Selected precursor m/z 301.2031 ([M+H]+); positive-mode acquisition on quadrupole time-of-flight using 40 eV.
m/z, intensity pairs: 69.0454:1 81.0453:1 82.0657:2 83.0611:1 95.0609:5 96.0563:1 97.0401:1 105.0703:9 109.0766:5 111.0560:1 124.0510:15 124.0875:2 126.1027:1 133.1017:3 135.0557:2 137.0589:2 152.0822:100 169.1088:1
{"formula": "C17H24N4O", "smiles": "CCc1nn(C)cc1NC(=O)NC(C)(C)c1ccccc1C"}
